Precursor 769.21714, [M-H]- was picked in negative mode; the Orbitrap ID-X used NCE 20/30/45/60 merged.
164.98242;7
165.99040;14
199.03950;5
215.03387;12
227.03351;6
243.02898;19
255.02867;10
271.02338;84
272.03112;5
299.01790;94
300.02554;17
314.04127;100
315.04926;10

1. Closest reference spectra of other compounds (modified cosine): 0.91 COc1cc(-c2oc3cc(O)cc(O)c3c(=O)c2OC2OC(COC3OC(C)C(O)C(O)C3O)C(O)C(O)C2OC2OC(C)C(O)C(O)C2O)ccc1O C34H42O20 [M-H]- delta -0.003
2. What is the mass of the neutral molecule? 770.2269
3. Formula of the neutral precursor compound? C34H42O20
4. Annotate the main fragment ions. 315.04926 C16H11O7-, 314.04127 C16H10O7-, 300.02554 C15H8O7-, 299.01790 C15H7O7-, 271.02338 C14H7O6-
5. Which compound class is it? Flavonoid glycosides
6. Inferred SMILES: COc1c(O)cc2oc(-c3ccc(O)cc3)c(OC3OC(COC4OC(C)C(O)C(O)C4O)C(O)C(O)C3OC3OC(C)C(O)C(O)C3O)c(=O)c2c1O
